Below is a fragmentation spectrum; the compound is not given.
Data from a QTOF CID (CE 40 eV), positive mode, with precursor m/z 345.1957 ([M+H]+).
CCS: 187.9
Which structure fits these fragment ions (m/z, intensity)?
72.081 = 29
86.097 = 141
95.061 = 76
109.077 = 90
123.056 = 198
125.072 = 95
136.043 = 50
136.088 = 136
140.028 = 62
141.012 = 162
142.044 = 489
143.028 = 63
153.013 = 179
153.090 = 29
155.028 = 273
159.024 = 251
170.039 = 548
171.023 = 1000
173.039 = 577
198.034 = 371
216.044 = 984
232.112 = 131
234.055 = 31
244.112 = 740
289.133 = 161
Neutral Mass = 344.1882
Precursor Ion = C15H29N4O3S+
Formula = C15H28N4O3S
Rdbe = 4
Groups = amide; sulfonamide; pyrazole
Smiles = CCN(CC)S(=O)(=O)c1c(C)nn(CC(=O)NC(C)(C)C)c1C
Name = N-tert-butyl-2-[4-(diethylsulfamoyl)-3,5-dimethyl-1H-pyrazol-1-yl]acetamide
